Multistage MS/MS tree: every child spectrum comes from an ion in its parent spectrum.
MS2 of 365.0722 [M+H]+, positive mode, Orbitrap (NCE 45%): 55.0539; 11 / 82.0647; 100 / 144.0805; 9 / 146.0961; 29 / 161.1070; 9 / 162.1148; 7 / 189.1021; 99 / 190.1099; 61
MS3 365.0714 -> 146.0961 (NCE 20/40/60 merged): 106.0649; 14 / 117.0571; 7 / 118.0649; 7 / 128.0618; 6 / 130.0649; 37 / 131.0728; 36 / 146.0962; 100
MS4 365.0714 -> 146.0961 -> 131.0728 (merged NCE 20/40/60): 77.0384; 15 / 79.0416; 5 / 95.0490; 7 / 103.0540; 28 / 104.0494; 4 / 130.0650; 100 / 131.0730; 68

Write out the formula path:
C17H18ClN2O3S+ -(C7H6ClNO3S)-> C10H12N+ -(CH3)-> C9H9N+
1. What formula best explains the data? C17H17ClN2O3S
2. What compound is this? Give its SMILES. O=C1CCCCN1c1ccc(NS(=O)(=O)c2ccccc2Cl)cc1
